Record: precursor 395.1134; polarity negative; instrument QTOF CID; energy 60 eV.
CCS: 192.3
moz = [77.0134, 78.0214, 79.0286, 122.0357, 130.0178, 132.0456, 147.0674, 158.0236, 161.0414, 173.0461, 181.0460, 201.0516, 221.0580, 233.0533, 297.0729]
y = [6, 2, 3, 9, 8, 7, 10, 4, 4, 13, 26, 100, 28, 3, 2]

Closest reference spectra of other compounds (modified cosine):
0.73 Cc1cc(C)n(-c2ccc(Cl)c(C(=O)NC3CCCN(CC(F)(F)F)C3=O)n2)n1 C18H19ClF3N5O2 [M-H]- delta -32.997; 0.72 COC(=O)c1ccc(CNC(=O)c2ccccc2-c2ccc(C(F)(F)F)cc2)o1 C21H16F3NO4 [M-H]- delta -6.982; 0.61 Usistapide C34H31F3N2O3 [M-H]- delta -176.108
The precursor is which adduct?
[M-H]-
Candidate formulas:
C21H15F3N4O (+2.2 ppm), C16H16N10OS (-5.7 ppm), C10H26ClFN6O3S2 (+6.7 ppm), C12H23F3N2O7S (+7.2 ppm); 174 CHNOPSFCl formulas within 10 ppm
Elemental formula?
C21H15F3N4O
Determine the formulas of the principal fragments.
221.0580 C13H8F3-; 201.0516 C13H7F2-; 181.0460 C13H6F-; 173.0461 C8H5N4O-; 147.0674 C7H7N4-
Functional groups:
amide, benzene ring, pyridine, trifluoromethyl
Proposed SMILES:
Cc1nc2ccc(NC(=O)c3ccccc3-c3ccc(C(F)(F)F)cc3)cn2n1
